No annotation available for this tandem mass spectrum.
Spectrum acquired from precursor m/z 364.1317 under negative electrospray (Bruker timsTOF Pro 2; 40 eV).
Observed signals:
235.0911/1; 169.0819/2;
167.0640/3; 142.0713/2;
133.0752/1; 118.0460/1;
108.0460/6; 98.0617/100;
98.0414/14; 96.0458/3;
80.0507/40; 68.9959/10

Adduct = [M-H]-
Formula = C15H22F3N3O2S
Smiles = Cc1nc(CC(C)C)c(NC(=O)N2CCOC(C(F)(F)F)C2C)s1
Name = 3-methyl-N-[2-methyl-4-(2-methylpropyl)-1,3-thiazol-5-yl]-2-(trifluoromethyl)morpholine-4-carboxamide
